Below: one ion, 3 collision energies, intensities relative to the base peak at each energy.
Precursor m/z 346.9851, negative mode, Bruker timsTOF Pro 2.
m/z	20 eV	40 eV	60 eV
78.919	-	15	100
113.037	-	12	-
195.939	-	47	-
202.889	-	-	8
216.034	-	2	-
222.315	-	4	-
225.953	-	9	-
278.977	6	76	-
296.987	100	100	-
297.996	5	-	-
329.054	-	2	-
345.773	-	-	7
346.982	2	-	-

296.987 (C11H10BrN2O3-) is most intense at low collision energy but is overtaken by 78.919 (Br-) at high collision energy.
Which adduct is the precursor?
[M-H]-
Empirical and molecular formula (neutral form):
C12H11BrF2N2O3
Output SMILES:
NC(=O)C1(NC(=O)c2ccc(Br)cc2OC(F)F)CC1
